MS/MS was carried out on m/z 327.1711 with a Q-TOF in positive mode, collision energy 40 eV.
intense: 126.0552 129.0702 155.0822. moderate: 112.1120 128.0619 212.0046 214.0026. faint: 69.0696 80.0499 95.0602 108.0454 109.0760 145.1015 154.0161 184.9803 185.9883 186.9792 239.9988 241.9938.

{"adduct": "[M+H]+", "neutral_mass": "326.1630", "formula": "C19H22N2O3", "rdbe": "10", "groups": "amide, alcohol, benzene ring", "smiles": "O=C(CC1CCc2ccccc2C1)N1CC(c2cc(CO)on2)C1", "name": "1-{3-[5-(hydroxymethyl)-1,2-oxazol-3-yl]azetidin-1-yl}-2-(1,2,3,4-tetrahydronaphthalen-2-yl)ethan-1-one"}
